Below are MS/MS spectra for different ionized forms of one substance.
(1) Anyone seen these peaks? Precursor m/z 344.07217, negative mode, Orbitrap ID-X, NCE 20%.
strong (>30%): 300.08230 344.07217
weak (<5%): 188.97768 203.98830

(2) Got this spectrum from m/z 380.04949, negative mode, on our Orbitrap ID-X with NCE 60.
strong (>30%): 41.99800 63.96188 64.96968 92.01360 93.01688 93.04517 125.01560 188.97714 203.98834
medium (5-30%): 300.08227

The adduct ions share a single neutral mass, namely 345.0794 from 344.07217 as [M-H]-, 345.0801 from 380.04949 as [M+Cl]-.
FORMULA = C15H20ClNO4S
FRAGMENTS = from the [M-H]- precursor, 300.08230 C14H19ClNO2S-; 188.97768 C7H6ClO2S-
SMILES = Cc1ccc(Cl)cc1S(=O)(=O)N1CCCC(CCC(=O)O)C1
NAME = 3-[1-(5-chloro-2-methylbenzenesulfonyl)piperidin-3-yl]propanoic acid
